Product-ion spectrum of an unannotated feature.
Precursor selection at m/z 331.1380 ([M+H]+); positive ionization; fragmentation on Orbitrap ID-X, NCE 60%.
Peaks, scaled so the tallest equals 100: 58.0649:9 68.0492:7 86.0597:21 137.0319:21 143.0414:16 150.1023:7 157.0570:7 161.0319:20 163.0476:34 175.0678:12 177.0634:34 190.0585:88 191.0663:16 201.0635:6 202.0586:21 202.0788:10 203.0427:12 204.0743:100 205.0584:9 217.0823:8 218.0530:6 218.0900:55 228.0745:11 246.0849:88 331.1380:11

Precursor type [M+H]+; M(neutral) = 331.1380 - 1.0073 = 330.1307 Da.
5 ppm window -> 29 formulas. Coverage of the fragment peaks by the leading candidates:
C9H23FN6O2S2 -0.2 ppm, 84%
C15H21F2N2O2P -0.4 ppm, 85%
C9H23N4O7P +0.9 ppm, 94%
C14H17F3N4O2 +1.1 ppm, 99%
C12H14N10O2 +1.8 ppm, 94%
The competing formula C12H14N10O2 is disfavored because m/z 143.0414, explained by C14H17F3N4O2 as C6H5F2N2+, is not a subformula ion of it.
Top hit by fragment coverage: C14H17F3N4O2 [+1.1 ppm, RDBE 7]
Main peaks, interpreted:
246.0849 C10H11F3N3O+, loss of C4H7NO
218.0900 C9H11F3N3+, loss of C5H7NO2
204.0743 C8H9F3N3+, loss of C6H9NO2
202.0586 C8H7F3N3+, loss of C6H11NO2
190.0585 C7H7F3N3+, loss of C7H11NO2
163.0476 C6H6F3N2+, loss of C8H12N2O2
86.0597 C4H8NO+, loss of C10H10F3N3O
Correct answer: Cc1nc(N2CCOC(C(=O)NC3CC3)C2)cc(C(F)(F)F)n1 with formula C14H17F3N4O2
